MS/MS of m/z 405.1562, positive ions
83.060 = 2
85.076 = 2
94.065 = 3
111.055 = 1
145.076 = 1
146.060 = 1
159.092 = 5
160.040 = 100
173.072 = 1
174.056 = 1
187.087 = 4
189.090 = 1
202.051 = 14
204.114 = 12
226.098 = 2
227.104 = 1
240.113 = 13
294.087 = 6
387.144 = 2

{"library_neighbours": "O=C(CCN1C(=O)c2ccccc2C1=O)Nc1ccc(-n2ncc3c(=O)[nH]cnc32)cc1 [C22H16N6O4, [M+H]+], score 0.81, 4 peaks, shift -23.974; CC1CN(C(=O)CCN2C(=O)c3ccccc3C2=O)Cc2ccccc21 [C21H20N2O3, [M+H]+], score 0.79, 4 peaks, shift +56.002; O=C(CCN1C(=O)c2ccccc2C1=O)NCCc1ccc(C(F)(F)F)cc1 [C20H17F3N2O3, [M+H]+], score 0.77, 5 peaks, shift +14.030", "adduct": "[M+H]+", "neutral_mass": "404.1485", "candidate_formulas": "C22H20N4O4 (+1.2 ppm), C15H26F2O10 (-1.2 ppm), C22H21ClN6 (-6.7 ppm); 151 CHNOPSFCl formulas within 10 ppm", "formula": "C22H20N4O4", "fragments": "240.113 C14H14N3O+; 202.051 C11H8NO3+; 160.040 C9H6NO2+", "smiles": "Cc1c(NC(=O)CCN2C(=O)c3ccccc3C2=O)c(=O)n(-c2ccccc2)n1C", "instrument": "Bruker timsTOF Pro 2", "collision_energy": "40 eV", "ccs": "197.6"}
